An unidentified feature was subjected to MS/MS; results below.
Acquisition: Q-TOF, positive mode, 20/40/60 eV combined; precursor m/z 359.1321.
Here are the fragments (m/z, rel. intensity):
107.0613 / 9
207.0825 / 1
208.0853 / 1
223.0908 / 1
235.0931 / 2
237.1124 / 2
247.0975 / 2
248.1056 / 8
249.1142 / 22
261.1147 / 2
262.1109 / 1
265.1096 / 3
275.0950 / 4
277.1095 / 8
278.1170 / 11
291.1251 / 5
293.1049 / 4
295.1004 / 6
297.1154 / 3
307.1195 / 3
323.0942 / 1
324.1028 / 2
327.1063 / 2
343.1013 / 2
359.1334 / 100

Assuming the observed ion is [M+H]+, M is 359.1321 - 1.0073 = 358.1248 Da.
Accurate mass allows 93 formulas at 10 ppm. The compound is C18H16F2N4O2 (+1.9 ppm, 12 rings plus double bonds).
What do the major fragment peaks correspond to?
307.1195 C17H15N4O2+, loss of CH2F2
293.1049 C16H13N4O2+, loss of C2H4F2
We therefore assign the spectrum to COc1cc(C=Cc2nccc(-c3cnn(C)c3)n2)ccc1OC(F)F, a compound of formula C18H16F2N4O2.
